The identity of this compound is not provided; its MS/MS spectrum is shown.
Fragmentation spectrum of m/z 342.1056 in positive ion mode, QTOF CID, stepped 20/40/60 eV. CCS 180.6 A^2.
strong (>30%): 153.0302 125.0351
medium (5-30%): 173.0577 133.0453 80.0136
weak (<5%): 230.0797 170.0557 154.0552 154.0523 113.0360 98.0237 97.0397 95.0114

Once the [M+H]+ adduct is accounted for, M = 342.1056 - 1.0073 = 341.0983 Da.
Accurate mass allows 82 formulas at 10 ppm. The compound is C15H14F3N3O3 (-1.2 ppm, 9 rings plus double bonds).
Identify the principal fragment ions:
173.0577 C9H8F3+, loss of C6H7N3O3
153.0302 C6H5N2O3+, loss of C9H10F3N
133.0453 C9H6F+, loss of C6H9F2N3O3
125.0351 C5H5N2O2+, loss of C10H10F3NO
97.0397 C4H5N2O+, loss of C11H10F3NO2
Substructure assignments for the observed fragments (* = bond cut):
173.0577 *C(C)c1ccc(C(F)(F)F)cc1
153.0302 *C(=O)Cn1[nH]c(=O)ccc1=O
125.0351 *Cn1[nH]c(=O)ccc1=O
With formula C15H14F3N3O3, the structure that explains the spectrum is CC(NC(=O)Cn1[nH]c(=O)ccc1=O)c1ccc(C(F)(F)F)cc1.
